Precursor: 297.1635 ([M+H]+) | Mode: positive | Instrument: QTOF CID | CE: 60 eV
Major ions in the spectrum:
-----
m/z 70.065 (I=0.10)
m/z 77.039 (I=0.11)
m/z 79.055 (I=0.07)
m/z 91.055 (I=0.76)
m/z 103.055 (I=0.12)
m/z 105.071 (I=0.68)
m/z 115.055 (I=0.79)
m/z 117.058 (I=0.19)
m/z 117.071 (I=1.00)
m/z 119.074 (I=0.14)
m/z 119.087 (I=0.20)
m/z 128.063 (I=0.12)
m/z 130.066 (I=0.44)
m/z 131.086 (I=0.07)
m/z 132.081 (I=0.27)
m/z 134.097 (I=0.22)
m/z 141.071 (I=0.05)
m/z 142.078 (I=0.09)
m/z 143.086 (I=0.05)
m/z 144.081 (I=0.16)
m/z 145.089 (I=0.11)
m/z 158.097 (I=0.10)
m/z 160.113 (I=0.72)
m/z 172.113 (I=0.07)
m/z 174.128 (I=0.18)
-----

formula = C15H24N2O2S
smiles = CC(CNS(=O)(=O)C(C)C)N1CCc2ccccc2C1
